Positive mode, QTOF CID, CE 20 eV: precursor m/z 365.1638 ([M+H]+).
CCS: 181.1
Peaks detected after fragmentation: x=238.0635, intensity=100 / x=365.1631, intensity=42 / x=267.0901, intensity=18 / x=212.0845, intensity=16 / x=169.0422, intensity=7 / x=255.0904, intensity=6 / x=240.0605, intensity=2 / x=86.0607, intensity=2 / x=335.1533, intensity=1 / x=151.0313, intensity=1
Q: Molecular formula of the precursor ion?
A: C19H26ClN2O3+
Q: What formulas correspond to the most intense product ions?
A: 267.0901 C13H16ClN2O2+; 238.0635 C12H13ClNO2+; 212.0845 C11H15ClNO+
Q: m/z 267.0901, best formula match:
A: C13H16ClN2O2+
Q: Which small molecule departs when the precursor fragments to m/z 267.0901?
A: C6H10O
Q: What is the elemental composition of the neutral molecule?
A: C19H25ClN2O3
Q: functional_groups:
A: urea; benzene ring; morpholine; aryl chloride
Q: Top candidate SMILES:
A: O=C(NCC1CCOC1C=C)N1CCOC(c2cccc(Cl)c2)C1C
